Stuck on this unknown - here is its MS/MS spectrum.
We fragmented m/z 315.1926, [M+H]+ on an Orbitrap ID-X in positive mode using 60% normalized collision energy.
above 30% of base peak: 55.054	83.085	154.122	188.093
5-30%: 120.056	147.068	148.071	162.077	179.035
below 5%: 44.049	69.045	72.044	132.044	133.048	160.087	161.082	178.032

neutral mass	314.1855
precursor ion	C16H23N6O+
fragments	188.093 C9H10N5+; 162.077 C7H8N5+; 154.122 C9H16NO+; 83.085 C6H11+; 55.054 C4H7+
formula	C16H22N6O
groups	amide; aniline nitrogen; pyrazole
smiles	O=C(NCCNc1ccc(-n2cccn2)nn1)C1CCCCC1
name	N-(2-((6-(1H-pyrazol-1-yl)pyridazin-3-yl)amino)ethyl)cyclohexanecarboxamide
